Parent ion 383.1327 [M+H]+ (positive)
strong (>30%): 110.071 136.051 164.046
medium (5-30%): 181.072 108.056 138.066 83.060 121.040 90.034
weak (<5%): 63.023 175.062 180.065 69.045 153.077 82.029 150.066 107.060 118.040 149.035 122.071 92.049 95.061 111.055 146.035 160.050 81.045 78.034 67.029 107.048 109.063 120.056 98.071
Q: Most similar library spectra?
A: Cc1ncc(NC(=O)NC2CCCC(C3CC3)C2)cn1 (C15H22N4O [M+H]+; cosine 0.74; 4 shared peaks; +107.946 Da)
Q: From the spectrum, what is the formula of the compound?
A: C15H14N10O3
Q: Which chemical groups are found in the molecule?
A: amide, imide, urea, pyridine, imidazole
Q: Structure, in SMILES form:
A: Cn1ccnc1C1(CNC(=O)c2ccc(-c3nn[nH]n3)cn2)NC(=O)NC1=O
Q: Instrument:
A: Orbitrap ID-X
Q: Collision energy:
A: 60% (normalized)
